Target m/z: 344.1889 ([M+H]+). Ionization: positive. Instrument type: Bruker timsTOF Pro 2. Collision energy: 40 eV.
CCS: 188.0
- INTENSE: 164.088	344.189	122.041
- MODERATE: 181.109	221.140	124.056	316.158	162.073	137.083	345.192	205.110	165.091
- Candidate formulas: C18H22FN5O (+2.3 ppm), C13H28F2N3O3P (-5.9 ppm), C13H29NO9 (-7.6 ppm), C16H32Cl2FNO (-8.4 ppm); 36 CHNOPSFCl formulas within 10 ppm
- What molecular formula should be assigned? C18H22FN5O
- Annotate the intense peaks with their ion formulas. 181.109 C8H13N4O+, 164.088 C10H11FN+, 122.041 C7H5FN+
- Total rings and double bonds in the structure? 10
- Proposed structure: Fc1ccccc1N1CCC(Nc2ccnc(N3CCOCC3)n2)C1
